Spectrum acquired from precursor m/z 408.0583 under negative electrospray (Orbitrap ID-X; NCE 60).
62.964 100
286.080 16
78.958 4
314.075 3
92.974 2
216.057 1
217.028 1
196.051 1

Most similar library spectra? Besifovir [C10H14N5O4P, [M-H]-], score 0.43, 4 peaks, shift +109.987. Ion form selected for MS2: [M-H]-. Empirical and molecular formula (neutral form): C14H15F3N3O6P. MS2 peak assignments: 286.080 C12H11F3N3O2-, 78.958 O3P-, 62.964 O2P-. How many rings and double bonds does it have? 8. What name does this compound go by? Fanapanel. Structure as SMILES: O=c1[nH]c2cc(C(F)(F)F)c(N3CCOCC3)cc2n(CP(=O)(O)O)c1=O.
